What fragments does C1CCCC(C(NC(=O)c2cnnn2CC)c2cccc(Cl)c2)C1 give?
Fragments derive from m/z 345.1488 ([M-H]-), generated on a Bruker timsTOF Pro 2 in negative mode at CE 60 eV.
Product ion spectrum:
| m/z | rel. int. |
|---|---|
| 68.050 | 100 |
| 96.056 | 21 |
| 106.066 | 11 |
| 108.083 | 17 |
Ion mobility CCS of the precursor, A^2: 188.9
